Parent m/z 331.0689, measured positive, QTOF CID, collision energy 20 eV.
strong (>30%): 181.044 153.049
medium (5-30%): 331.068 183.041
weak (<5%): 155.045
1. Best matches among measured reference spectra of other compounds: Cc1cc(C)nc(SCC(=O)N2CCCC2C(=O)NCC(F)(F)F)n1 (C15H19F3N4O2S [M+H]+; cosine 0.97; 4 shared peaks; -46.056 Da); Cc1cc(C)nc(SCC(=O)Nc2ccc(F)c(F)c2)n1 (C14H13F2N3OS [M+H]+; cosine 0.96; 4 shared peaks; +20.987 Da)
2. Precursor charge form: [M+H]+
3. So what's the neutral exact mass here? 330.0609
4. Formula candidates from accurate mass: C8H16Cl2N6O4 (+1.9 ppm), C15H14N4OS2 (+2.2 ppm), C12H10ClF3N6 (+2.6 ppm); 98 CHNOPSFCl formulas within 10 ppm
5. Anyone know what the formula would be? C15H14N4OS2
6. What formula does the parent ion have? C15H15N4OS2+
7. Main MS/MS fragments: 181.044 C8H9N2OS+, 153.049 C7H9N2S+
8. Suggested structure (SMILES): O=C(Nc1nc2ccccc2s1)C1CCCN1c1nccs1
